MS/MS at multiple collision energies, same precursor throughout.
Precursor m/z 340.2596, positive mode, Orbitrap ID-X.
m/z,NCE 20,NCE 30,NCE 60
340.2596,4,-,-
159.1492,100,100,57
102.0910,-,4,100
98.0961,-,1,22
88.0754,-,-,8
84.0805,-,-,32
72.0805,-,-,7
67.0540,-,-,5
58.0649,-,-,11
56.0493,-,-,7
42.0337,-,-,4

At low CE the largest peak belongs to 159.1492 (C8H19N2O+); by high CE, 102.0910 (C5H12NO+) is largest.
{"adduct": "[M+H]+", "formula": "C18H33N3O3", "smiles": "CC1CN(C(=O)NCC2CCOC3(CCC3)C2)CC(C)N1CCO"}
